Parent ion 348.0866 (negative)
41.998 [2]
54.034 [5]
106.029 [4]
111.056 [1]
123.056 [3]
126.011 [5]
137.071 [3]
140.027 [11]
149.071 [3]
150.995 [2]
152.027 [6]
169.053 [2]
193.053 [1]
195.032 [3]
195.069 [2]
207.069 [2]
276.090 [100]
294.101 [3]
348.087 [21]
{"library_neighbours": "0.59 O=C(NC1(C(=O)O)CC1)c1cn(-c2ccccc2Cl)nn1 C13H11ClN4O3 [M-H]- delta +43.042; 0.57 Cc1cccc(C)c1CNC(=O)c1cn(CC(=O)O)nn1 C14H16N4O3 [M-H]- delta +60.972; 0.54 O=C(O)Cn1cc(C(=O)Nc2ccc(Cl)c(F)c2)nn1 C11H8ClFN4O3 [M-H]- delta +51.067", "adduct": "[M-H]-", "neutral_mass": "349.0942", "candidate_formulas": "C15H16ClN5O3 (-0.8 ppm), C11H20ClF3N3O2P (+1.4 ppm), C12H16F5NO5 (-2.8 ppm), C9H16F4N5O3P (+3.4 ppm); 50 CHNOPSFCl formulas within 5 ppm", "formula": "C15H16ClN5O3", "fragments": "152.027 C8H7ClN-, 140.027 C7H7ClN-, 54.034 C3H4N-", "rdbe": "10", "smiles": "O=C(O)Cn1cc(C(=O)N2CCN(c3cccc(Cl)c3)CC2)nn1", "instrument": "Orbitrap ID-X", "collision_energy": "15% (normalized)"}
